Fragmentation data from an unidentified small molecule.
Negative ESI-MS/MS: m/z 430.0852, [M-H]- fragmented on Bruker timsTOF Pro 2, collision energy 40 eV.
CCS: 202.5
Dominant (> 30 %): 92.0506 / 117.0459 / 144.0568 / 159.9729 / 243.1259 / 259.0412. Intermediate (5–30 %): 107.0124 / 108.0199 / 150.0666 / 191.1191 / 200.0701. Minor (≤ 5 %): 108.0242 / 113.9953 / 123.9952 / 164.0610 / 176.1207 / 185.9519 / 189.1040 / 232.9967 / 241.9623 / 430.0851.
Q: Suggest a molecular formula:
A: C20H19Cl2N5O2
Q: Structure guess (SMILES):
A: CCCN(CC(=O)Nc1cc(Cl)ccc1Cl)C(=O)c1cnn(-c2ccccc2)n1
